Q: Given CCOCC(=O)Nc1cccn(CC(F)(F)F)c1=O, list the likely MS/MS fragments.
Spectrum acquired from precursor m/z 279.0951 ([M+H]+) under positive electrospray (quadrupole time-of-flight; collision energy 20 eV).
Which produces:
LARGE, 30-100%: 205.059 [C8H8F3N2O+]. MEDIUM, 5-30%: 233.054 [C9H8F3N2O2+] 261.085 [C11H12F3N2O2+] 279.096 [C11H14F3N2O3+].
